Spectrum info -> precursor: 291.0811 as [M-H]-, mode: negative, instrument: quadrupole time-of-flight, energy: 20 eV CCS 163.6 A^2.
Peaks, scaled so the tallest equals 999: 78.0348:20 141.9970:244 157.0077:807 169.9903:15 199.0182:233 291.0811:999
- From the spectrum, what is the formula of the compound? C14H16N2O3S
- What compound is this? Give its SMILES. O=S(=O)(NC(CO)Cc1ccccc1)c1cccnc1
